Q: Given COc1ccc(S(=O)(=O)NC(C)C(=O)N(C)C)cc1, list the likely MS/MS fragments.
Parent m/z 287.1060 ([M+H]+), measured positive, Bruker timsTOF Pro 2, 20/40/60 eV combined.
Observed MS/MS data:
171.012:100 = C7H7O3S+
77.039:38 = C6H5+
107.050:33 = C7H7O+
92.026:31 = C6H4O+
214.054:29 = C9H12NO3S+
241.101:22 = C11H17N2O2S+
123.044:21
179.049:14 = C5H11N2O3S+
